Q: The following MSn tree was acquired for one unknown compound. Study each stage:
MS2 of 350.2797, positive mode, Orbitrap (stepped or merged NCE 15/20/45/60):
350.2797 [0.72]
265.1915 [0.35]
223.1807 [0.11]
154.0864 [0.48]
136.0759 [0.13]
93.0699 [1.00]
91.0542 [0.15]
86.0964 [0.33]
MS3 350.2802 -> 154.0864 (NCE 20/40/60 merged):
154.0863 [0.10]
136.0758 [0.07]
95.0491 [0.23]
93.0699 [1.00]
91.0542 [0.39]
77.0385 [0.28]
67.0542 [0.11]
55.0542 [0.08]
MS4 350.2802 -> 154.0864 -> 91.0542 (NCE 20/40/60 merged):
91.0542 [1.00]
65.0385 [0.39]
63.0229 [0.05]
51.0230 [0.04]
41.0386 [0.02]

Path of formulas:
C20H36N3O2+ -(C12H24N2)-> C8H12NO2+ -(CH5NO2)-> C7H7+
Precursor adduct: [M+H]+. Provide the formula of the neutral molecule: C20H35N3O2. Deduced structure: O=C(NCC1(N2CCCCC2)CCCCC1)N1C2CCC1CC(O)C2.
